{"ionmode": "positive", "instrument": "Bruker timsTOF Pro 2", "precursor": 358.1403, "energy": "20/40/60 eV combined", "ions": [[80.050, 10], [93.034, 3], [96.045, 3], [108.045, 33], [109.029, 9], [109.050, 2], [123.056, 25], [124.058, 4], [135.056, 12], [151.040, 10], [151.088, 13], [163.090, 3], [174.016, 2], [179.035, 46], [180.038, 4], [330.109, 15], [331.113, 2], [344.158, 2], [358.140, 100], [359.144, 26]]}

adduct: [M+H]+
formula: C18H19N3O5
smiles: OC(=O)COc1cccc(C(=O)N2CCc3ncnc(OCC)c3C2)c1
